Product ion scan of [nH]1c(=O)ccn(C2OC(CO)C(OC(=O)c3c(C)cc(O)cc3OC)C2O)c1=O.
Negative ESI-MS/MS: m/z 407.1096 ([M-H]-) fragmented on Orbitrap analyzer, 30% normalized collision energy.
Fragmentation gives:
111.020 [100.0] (C4H3N2O2-)
181.051 [11.3] (C9H9O4-)
137.061 [8.9] (C8H9O2-)
